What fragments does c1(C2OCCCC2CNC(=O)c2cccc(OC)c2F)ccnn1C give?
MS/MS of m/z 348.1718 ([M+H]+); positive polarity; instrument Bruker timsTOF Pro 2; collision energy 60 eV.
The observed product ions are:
strong (>30%): 125.040 153.036
medium (5-30%): 77.040 94.066 95.030 95.061 110.017 119.061 121.077 122.085 133.077 167.119
Ion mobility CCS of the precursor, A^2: 180.9
